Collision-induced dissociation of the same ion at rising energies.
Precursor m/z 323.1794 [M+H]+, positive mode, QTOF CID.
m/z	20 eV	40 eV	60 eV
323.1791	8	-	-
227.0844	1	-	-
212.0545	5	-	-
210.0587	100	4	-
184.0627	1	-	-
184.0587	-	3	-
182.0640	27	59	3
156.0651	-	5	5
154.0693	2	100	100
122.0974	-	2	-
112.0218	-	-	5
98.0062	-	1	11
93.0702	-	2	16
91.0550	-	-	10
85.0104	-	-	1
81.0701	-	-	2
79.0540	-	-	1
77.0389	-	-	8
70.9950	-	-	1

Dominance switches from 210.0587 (C10H12NO2S+) to 154.0693 (C8H12NS+) across the collision energy range.
Formula	C17H26N2O2S
Smiles	C1CCCCC(NC(=O)Cn2c3c(sc2=O)CCCCC3)C1
